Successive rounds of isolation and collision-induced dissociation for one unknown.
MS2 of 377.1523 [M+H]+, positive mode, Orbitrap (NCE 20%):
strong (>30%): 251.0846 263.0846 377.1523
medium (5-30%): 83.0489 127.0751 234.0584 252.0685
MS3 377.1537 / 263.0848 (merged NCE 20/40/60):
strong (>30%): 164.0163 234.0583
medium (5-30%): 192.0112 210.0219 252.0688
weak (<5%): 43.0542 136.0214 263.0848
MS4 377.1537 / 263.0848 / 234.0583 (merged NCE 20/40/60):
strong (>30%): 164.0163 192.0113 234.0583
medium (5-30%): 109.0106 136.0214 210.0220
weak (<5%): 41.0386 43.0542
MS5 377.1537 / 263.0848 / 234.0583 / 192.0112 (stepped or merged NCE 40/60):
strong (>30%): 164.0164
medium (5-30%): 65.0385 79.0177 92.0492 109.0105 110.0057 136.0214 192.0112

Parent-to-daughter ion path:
C19H25N2O4S+, minus C6H10O2 gives C13H15N2O2S+, minus CH3N gives C12H12NO2S+, minus C3H6 gives C9H6NO2S+
formula	C19H24N2O4S
smiles	CCCn1ccc2sc(C)c(C(=O)N3CCC4(CC3)OCCO4)c2c1=O
name	3-{1,4-DIOXA-8-AZASPIRO[4.5]DECANE-8-CARBONYL}-2-METHYL-5-PROPYL-4H,5H-THIENO[3,2-C]PYRIDIN-4-ONE
